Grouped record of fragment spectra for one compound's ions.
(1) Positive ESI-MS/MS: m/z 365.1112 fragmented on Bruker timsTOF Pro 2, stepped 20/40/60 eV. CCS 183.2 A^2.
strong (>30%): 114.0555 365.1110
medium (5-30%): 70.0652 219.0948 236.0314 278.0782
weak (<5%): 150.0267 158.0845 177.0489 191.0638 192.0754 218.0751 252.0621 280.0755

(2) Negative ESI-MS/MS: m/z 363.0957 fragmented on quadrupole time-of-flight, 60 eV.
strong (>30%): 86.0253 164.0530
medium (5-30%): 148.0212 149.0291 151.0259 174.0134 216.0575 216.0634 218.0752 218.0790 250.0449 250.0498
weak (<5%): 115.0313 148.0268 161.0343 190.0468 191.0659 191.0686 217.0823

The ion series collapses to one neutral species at 364.1039 from 365.1112 as [M+H]+, 364.1030 from 363.0957 as [M-H]-.
Q: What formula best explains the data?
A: C16H20N4O2S2
Q: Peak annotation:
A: from the [M-H]- precursor, 250.0498 C11H12N3S2-; 218.0752 C11H12N3S-; 174.0134 C8H4N3S-; 86.0253 C3H4NO2-
Q: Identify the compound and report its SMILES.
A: C1c2sc3nc(SCCN4CCOC4=O)nc(N)c3c2CCC1C
